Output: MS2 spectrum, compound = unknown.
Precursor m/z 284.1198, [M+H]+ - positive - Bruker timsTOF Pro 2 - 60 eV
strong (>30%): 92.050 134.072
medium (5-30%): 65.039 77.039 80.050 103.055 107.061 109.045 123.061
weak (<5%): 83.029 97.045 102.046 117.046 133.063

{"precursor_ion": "C16H15FN3O+", "fragments": "133.063 C9H9O+, 123.061 C8H8F+, 109.045 C7H6F+, 103.055 C8H7+, 77.039 C6H5+", "diagnostic_ions": "109.045 = fluorobenzyl; 77.039 = phenyl", "formula": "C16H14FN3O", "groups": "amide; benzene ring; imidazole; aryl fluoride", "smiles": "O=C(CCc1ccccc1F)Nc1nc2ccccc2[nH]1", "name": "N-(1H-1,3-benzodiazol-2-yl)-3-(2-fluorophenyl)propanamide"}
